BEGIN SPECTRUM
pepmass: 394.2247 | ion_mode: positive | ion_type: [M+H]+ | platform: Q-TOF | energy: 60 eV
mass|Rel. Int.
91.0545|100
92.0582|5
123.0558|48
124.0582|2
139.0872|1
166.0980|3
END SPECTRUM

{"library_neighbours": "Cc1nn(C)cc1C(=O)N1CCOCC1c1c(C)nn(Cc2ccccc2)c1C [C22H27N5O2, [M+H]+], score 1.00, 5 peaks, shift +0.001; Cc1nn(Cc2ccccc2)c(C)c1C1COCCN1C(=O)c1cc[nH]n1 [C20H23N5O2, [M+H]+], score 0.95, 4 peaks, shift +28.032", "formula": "C22H27N5O2", "fragments": "123.0558 C6H7N2O+, 91.0545 C7H7+", "diagnostic_ions": "91.0545 = benzyl/tropylium", "smiles": "Cc1nn(Cc2ccccc2)c(C)c1C1COCCN1C(=O)c1cnn(C)c1C"}
